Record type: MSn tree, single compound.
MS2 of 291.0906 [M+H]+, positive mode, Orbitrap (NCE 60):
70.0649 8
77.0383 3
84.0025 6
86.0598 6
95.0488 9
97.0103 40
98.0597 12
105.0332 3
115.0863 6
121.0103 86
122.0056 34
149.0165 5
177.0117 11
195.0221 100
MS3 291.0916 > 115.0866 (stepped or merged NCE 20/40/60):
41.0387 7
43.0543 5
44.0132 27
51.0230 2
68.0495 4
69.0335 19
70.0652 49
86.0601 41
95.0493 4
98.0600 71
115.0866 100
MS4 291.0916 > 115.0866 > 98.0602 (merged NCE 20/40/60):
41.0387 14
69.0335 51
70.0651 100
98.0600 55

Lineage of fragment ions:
C13H15N4O2S+ -(C8H4N2OS)-> C5H11N2O+ -(H3N)-> C5H8NO+
Composition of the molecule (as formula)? C13H14N4O2S. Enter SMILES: NC(=O)C1CCN(C(=O)c2cc(-c3cccs3)[nH]n2)C1.
